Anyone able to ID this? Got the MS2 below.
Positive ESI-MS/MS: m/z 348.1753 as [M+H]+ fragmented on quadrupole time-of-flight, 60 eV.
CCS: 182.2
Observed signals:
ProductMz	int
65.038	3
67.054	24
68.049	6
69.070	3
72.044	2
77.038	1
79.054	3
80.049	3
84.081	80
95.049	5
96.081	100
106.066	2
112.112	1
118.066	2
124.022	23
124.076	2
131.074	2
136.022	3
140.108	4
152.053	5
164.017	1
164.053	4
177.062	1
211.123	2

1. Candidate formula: C18H25N3O2S
2. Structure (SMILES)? c1ccc2c(c1)N(C(=O)CNC1(C(=O)NCC)CCCC1)CCS2
